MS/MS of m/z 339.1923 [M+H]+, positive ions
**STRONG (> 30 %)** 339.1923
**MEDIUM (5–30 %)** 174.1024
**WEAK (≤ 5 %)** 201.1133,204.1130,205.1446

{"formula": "C18H22N6O", "precursor_ion": "C18H23N6O+", "fragments": "205.1446 C11H17N4+, 174.1024 C10H12N3+", "smiles": "CN(C(=O)c1cc(C2CC2)[nH]n1)C1CN(c2cc3c(nn2)CCC3)C1", "instrument": "Orbitrap ID-X", "collision_energy": "20% (normalized)"}
